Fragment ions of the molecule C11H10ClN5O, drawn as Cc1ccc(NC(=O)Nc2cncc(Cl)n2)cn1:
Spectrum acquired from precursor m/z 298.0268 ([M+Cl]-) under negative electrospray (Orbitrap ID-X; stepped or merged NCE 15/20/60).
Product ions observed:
High, above 30% of base peak: 128.0017 [C4H3ClN3-] 262.0500 [C11H9ClN5O-]. Mid, 5-30%: 65.0139 92.0247 [C4H2N3-].
